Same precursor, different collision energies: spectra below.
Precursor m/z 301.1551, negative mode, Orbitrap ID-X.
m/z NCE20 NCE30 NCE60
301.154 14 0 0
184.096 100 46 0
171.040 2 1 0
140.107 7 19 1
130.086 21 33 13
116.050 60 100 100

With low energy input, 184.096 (C9H14NO3-) is the prominent product ion; with high energy input, 116.050 (C8H6N-) is.
Precursor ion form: [M-H]-
Best-fit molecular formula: C17H22N2O3
Compound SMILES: CC(C)CC(NC(=O)CCn1ccc2ccccc21)C(=O)O
